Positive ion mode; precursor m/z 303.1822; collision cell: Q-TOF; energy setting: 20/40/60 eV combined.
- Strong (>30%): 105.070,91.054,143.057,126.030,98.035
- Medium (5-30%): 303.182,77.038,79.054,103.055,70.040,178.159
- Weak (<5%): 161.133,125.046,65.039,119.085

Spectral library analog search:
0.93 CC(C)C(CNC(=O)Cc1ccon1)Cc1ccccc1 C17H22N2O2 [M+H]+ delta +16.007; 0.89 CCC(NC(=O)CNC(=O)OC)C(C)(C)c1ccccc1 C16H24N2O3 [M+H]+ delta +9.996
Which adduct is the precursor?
[M+H]+
What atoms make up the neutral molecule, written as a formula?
C16H22N4O2
Suggested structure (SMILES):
CC(C)(C)C(Cc1ccccc1)NC(=O)Cn1cn[nH]c1=O
